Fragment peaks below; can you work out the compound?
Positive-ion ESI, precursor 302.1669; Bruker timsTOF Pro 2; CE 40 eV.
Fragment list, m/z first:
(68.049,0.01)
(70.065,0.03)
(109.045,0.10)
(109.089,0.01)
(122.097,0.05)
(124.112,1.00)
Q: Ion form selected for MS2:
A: [M+H]+
Q: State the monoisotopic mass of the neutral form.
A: 301.1590
Q: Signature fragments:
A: 109.045 = fluorobenzyl, 70.065 = pyrrolinium (proline/pyrrolidine immonium)
Q: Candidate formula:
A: C17H20FN3O
Q: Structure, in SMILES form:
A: C=C(C)CN1CCCC1c1nc(Cc2ccc(F)cc2)no1
Q: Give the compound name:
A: 3-[(4-fluorophenyl)methyl]-5-[1-(2-methylprop-2-en-1-yl)pyrrolidin-2-yl]-1,2,4-oxadiazole
